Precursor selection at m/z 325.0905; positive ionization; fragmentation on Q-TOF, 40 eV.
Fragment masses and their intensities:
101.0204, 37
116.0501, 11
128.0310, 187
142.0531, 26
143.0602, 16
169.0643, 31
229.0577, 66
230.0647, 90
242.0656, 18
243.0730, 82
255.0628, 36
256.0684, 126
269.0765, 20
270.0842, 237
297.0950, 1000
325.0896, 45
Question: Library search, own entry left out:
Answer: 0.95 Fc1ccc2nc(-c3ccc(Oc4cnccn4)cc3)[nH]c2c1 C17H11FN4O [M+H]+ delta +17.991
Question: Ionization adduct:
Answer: [M+H]+
Question: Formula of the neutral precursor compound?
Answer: C17H10F2N4O
Question: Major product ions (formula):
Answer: 297.0950 C16H11F2N4+; 230.0647 C13H8F2N2+; 229.0577 C13H7F2N2+
Question: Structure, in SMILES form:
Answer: Fc1cc2nc(-c3ccc(Oc4cnccn4)cc3)[nH]c2cc1F
